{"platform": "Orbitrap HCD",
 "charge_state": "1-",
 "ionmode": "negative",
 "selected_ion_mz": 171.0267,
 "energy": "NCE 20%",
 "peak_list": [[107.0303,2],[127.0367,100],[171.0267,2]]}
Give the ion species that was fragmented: [M-H]-. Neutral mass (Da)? 172.0336. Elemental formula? C8H6F2O2. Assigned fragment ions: 127.0367 C7H5F2-. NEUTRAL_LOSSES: CO2 (carbon dioxide) to 127.0367. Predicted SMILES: O=C(O)Cc1ccc(F)c(F)c1. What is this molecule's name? 3,4-Difluorophenylacetic acid.
